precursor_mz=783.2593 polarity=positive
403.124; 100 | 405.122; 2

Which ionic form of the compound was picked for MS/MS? [2M+Na]+. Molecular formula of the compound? C19H19F3N2O3. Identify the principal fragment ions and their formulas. 403.124 C19H19F3N2NaO3+. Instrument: Bruker timsTOF Pro 2. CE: 20 eV. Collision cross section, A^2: 254.4.
